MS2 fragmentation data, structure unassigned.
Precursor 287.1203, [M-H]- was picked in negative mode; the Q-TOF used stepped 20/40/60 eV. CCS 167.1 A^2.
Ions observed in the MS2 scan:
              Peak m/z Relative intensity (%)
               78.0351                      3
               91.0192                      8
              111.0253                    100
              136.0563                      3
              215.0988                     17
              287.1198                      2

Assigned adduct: [M-H]-. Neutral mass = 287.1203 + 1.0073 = 288.1276 Da.
28 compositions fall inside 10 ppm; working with C16H17FN2O2 (+0.6 ppm; RDBE 9).
Formulas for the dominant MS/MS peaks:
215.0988 C13H12FN2-, loss of C3H4O2
111.0253 C6H4FO-, loss of C10H12N2O
91.0192 C6H3O-, loss of C10H13FN2O
Everything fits CC(Oc1cccc(F)c1)C(=O)NC(C)c1ccncc1, a C16H17FN2O2 molecule.
